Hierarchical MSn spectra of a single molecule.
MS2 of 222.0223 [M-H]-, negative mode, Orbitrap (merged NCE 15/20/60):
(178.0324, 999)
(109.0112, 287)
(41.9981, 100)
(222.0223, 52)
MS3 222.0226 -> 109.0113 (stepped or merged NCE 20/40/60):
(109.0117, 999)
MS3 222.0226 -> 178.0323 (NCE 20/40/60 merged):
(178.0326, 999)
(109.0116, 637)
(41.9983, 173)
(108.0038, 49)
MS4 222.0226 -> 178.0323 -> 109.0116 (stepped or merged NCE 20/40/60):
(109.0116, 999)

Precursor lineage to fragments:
C10H8NO3S- -(CO2)-> C9H8NOS-
- MolecularFormula: C10H9NO3S
- Can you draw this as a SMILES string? CC(C(=O)O)n1sc2ccccc2c1=O
